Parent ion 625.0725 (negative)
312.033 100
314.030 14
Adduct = [2M-H]-
Neutral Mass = 313.0400
Formula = C11H12ClN5O2S
Fragments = 312.033 C11H11ClN5O2S-
Instrument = Bruker timsTOF Pro 2
Collision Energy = 20 eV
Ccs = 224.7
